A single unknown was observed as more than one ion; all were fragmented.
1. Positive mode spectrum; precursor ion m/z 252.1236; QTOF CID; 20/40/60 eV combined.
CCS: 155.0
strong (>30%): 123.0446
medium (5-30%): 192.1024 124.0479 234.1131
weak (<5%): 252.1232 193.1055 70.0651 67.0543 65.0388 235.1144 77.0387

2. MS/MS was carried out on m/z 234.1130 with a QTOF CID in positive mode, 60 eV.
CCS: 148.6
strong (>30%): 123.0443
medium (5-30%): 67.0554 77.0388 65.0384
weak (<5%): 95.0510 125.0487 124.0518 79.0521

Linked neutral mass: 251.1163 from 252.1236 as [M+H]+, 251.1163 from 234.1130 as [M+H-H2O]+
formula: C13H17NO4
fragments: from the [M+H-H2O]+ precursor, 123.0443 C7H7O2+, 77.0388 C6H5+, 67.0554 C5H7+, 65.0384 C5H5+
smiles: C1CCC(CC(=O)O)N1C(=O)c1oc(C)cc1C
